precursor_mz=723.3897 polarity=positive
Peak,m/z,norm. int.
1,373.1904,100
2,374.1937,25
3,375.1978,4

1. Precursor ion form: [2M+Na]+
2. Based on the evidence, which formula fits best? C19H27FN2O3
3. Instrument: Bruker timsTOF Pro 2
4. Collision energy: 40 eV
5. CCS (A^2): 259.7
